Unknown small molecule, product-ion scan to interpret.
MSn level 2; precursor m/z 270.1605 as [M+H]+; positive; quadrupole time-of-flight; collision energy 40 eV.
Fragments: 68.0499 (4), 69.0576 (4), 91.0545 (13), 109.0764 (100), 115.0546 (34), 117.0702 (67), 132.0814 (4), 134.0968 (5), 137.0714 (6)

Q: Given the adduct [M+H]+, what is the neutral mass? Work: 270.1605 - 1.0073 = 269.1532 Da.
formula_candidates=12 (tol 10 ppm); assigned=C16H19N3O; error=+1.5 ppm; rdbe=9
Proposed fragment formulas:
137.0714 C7H9N2O+, loss of C9H11N
134.0968 C9H12N+, loss of C7H8N2O
117.0702 C9H9+, loss of C7H11N3O
115.0546 C9H7+, loss of C7H13N3O
109.0764 C6H9N2+, loss of C10H11NO
91.0545 C7H7+, loss of C9H13N3O; benzyl/tropylium
68.0499 C4H6N+, loss of C12H14N2O
Matched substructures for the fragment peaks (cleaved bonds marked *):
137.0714 *C(=O)Cc1c(C)n[nH]c1C
134.0968 *N1Cc2ccccc2C1C
117.0702 *Cc1ccccc1C(*)C
115.0546 *Cc1ccccc1C(*)C
Best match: Cc1n[nH]c(C)c1CC(=O)N1Cc2ccccc2C1C [C16H19N3O]
